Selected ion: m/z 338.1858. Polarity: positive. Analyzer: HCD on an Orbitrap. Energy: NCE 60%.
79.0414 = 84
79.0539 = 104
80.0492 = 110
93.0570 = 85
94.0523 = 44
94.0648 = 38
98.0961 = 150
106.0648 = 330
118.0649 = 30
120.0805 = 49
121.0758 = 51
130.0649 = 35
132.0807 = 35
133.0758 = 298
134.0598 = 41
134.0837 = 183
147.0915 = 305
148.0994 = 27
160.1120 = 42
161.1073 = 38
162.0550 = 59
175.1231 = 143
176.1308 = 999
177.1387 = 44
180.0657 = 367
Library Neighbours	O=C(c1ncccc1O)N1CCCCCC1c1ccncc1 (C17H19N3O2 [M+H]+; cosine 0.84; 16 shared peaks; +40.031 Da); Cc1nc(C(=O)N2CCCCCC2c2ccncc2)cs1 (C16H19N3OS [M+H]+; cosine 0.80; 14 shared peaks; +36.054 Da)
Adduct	[M+H]+
Formula	C20H23N3O2
Fragments	176.1308 C11H16N2+, 147.0915 C9H11N2+, 106.0648 C7H8N+
Groups	amide, pyridine
Smiles	O=C(c1ccc(C2CC2)[nH]c1=O)N1CCCCCC1c1ccncc1
